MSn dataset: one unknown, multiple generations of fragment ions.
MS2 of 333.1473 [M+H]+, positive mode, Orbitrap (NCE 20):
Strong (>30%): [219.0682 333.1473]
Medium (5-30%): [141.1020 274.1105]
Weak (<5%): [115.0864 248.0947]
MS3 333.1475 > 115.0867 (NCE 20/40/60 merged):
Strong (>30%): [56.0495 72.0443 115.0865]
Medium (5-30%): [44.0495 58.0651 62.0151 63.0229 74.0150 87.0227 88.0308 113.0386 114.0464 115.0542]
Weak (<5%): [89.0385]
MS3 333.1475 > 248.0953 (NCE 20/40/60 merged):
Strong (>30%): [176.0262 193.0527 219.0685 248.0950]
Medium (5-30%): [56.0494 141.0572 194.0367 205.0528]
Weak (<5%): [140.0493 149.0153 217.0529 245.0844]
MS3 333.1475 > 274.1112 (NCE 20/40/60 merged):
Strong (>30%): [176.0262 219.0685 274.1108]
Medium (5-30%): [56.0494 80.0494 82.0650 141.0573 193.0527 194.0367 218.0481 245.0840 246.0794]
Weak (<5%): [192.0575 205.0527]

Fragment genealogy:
C17H22ClN4O+ -(C12H11ClN2)-> C5H11N2O+
C17H22ClN4O+ -(C4H7NO)-> C13H15ClN3+
C17H22ClN4O+ -(C2H5NO)-> C15H17ClN3+
{"formula": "C17H21ClN4O", "smiles": "CNC(=O)CN1CCN(c2ccc3ccc(Cl)c(C)c3n2)CC1"}
